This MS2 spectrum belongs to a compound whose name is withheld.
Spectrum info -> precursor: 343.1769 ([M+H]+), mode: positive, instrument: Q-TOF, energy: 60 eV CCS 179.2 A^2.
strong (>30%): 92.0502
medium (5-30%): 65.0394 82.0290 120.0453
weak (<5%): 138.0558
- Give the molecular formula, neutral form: C18H22N4O3
- What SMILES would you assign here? CCc1onc(C)c1C(=O)N1CCN(C(=O)Cc2ccccn2)CC1
